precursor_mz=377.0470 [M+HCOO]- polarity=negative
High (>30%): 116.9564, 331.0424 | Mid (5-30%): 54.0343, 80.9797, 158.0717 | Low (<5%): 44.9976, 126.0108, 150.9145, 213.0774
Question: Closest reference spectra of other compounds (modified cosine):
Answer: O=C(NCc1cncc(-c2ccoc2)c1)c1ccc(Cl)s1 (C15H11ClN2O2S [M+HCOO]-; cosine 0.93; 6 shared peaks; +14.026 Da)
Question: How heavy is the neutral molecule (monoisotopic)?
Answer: 332.0499
Question: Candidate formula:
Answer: C15H13ClN4OS
Question: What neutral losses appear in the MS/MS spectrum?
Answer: CH2O2 (formic acid from the adduct) to 331.0424
Question: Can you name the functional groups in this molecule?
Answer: amide, pyridine, thiophene, pyrazole, aryl chloride
Question: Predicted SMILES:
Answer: Cn1nc(-c2ccncc2)cc1CNC(=O)c1ccc(Cl)s1
Question: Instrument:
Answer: Orbitrap ID-X
Question: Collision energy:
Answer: stepped or merged NCE 15/20/60
